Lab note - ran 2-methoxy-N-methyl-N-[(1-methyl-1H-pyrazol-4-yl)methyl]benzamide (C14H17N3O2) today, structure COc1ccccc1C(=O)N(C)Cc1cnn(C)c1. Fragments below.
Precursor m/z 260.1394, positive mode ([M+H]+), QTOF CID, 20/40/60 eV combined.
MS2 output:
- (77.0387, 100)
- (92.0260, 54)
- (95.0607, 999)
- (135.0443, 960)
CCS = 158.5
